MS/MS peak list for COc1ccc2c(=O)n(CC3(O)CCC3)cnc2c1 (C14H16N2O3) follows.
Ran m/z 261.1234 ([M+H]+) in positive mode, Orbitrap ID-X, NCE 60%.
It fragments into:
  177.066(100) "C9H9N2O2+"
  162.042(43) "C8H6N2O2+"
  160.039(15) "C9H6NO2+"
  159.055(4) "C9H7N2O+"
  150.055(4)
  134.060(7)
  134.047(50) "C7H6N2O+"
  125.060(5)
  122.060(2)
  95.049(3)
  67.054(6) "C5H7+"
